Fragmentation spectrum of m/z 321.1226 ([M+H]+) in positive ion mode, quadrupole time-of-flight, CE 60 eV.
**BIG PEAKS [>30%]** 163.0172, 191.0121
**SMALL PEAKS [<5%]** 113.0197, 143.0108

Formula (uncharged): C14H16F4N2O2. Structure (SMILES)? O=C(c1ccc(F)c(C(F)(F)F)c1)N1CCN(CCO)CC1.
